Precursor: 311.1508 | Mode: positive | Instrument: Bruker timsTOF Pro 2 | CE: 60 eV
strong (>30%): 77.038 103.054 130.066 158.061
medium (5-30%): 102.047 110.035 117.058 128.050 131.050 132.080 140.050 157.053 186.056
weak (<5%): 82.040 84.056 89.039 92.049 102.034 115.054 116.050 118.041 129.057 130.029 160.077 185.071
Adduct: [M+H]+
Possible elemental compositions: C17H18N4O2 (+1.8 ppm), C17H26OS2 (+3.3 ppm), C11H20F2N4O4 (-5.6 ppm), C10H23FN6S2 (+8.2 ppm), C14H28ClO3P (-9.5 ppm); 32 CHNOPSFCl formulas within 10 ppm
Provide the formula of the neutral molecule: C17H18N4O2
Substructure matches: amide; pyridine; furan; pyrazole
Please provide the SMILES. Cc1nc(-c2ccco2)ccc1C(=O)Nc1ccnn1C(C)C
